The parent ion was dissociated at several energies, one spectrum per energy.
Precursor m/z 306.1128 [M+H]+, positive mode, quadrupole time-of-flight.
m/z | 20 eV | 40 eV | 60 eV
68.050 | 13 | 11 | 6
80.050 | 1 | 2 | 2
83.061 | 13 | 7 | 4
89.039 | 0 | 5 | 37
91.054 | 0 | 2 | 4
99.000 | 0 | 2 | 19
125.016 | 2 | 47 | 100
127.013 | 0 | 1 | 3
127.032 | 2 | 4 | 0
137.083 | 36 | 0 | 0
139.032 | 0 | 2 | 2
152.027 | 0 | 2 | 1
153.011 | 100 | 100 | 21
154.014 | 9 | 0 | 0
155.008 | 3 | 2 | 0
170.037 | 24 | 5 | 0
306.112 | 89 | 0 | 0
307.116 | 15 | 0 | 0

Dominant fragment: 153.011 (C8H6ClO+) at low energy, 125.016 (C7H6Cl+) at high energy.
- Peak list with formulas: 170.037 C8H9ClNO+; 153.011 C8H6ClO+; 137.083 C6H9N4+; 125.016 C7H6Cl+; 89.039 C7H5+; 83.061 C4H7N2+; 68.050 C4H6N+
- Assigned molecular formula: C14H16ClN5O
- Canonical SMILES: c1(C(=O)NC2CNCC2n2ccnn2)cccc(C)c1Cl
